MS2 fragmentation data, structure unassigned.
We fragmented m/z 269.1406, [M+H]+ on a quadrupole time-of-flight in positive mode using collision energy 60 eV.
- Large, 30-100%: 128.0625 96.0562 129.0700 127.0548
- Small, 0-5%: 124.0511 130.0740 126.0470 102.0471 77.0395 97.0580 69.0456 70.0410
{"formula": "C15H16N4O", "smiles": "O=C(CCc1nnc[nH]1)N1C2CCC1c1ccccc12"}
